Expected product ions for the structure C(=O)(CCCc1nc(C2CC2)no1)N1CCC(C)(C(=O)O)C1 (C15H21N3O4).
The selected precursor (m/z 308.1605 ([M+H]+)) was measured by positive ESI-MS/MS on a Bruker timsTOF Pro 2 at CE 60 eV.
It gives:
82.0660|0.061 C5H8N+, 83.0611|0.191 C4H7N2+, 84.0819|1.000 C5H10N+, 95.0611|0.045 C5H7N2+, 96.0451|0.041 C5H6NO+, 112.0766|0.146 C6H10NO+, 128.0715|0.070 C6H10NO2+, 198.1131|0.078 C10H16NO3+
